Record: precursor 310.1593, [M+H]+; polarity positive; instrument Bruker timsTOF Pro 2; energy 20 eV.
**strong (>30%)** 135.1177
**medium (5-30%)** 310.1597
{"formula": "C15H23N3O2S", "groups": "sulfonamide; imidazole", "smiles": "c1(S(=O)(=O)NC23CC4CC(CC(C4)C2)C3)cn(C)c(C)n1"}
